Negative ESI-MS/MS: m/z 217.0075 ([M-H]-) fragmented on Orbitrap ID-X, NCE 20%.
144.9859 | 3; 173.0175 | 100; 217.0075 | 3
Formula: C10H6N2O2S
Fragments: 173.0175 C9H5N2S-
Smiles: O=C(O)c1cc2c(nc3ccccn32)s1
